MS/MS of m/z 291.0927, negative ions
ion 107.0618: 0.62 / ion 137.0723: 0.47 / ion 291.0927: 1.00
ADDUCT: [M-H]-
NEUTRAL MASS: 292.0994
FORMULA: C13H16N4O2S
GROUPS: amide, pyrazole, thiazole
SMILES: Cc1ncsc1CNC(=O)c1c[nH]nc1C1CCOC1
INSTRUMENT: Bruker timsTOF Pro 2
COLLISION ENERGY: stepped 20/40/60 eV
CCS: 173.2
